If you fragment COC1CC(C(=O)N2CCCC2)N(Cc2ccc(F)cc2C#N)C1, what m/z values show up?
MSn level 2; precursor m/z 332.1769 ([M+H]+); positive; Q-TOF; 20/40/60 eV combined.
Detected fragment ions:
mz	Abund
233.110	100
134.041	74
201.083	55
332.177	20
107.030	6
200.076	4
184.057	4
185.064	3
